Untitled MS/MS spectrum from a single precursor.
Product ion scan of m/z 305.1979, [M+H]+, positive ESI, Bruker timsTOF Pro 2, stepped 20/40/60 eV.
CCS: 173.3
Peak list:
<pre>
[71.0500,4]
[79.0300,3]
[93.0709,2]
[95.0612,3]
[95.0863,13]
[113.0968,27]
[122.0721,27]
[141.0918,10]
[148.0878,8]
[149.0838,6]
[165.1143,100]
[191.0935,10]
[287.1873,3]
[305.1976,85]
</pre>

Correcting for [M+H]+, the parent compound comes out at 305.1979 - 1.0073 = 304.1906 Da.
The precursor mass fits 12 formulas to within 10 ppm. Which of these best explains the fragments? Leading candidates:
C13H25FN4O3 -1.5 ppm, 100%
C16H24N4O2 +2.3 ppm, 100%
C14H29N2O3P -3.1 ppm, 100%
C15H29ClN2O2 -3.7 ppm, 98%
C9H21FN10O +7.4 ppm, 91%
Fragment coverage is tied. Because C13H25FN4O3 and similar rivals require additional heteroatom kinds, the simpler C16H24N4O2 is chosen (+2.3 ppm; RDBE 7).
The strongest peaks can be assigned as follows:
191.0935 C9H11N4O+, loss of C7H14O
165.1143 C8H13N4+, loss of C8H12O2
149.0838 C7H9N4+, loss of C9H16O2
148.0878 C8H10N3+, loss of C8H15NO2
141.0918 C8H13O2+, loss of C8H12N4
122.0721 C6H8N3+, loss of C10H17NO2
113.0968 C7H13O+, loss of C9H12N4O
95.0863 C7H11+, loss of C9H14N4O2
71.0500 C4H7O+, loss of C12H18N4O
Fragment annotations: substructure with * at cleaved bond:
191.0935 *C(=O)N1CCN(c2cnccn2)CC1
165.1143 *N1CCN(c2cnccn2)CC1
148.0878 *CCN(CC*)c1cnccn1
141.0918 *C(=O)C1CCCOC1CC
Best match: 2-[4-(2-ethyloxane-3-carbonyl)piperazin-1-yl]pyrazine (C16H24N4O2), SMILES CCC1OCCCC1C(=O)N1CCN(c2cnccn2)CC1
